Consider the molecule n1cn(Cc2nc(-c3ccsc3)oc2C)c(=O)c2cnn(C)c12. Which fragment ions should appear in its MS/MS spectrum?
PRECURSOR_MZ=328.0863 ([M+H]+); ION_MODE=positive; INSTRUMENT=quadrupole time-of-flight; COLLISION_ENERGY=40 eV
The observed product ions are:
69.034/2
110.006/85
112.002/4
178.033/100
180.029/6
Ion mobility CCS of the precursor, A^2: 175.5
